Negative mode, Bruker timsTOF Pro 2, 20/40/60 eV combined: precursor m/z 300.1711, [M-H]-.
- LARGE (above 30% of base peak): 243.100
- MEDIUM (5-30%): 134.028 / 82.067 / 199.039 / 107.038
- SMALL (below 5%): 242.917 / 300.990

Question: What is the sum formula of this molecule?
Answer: C17H23N3O2
Question: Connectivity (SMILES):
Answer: CCC(C)Oc1ccc(NC(=O)c2ccn(C(C)C)n2)cc1
Question: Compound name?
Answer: N-[4-(butan-2-yloxy)phenyl]-1-(propan-2-yl)-1H-pyrazole-3-carboxamide
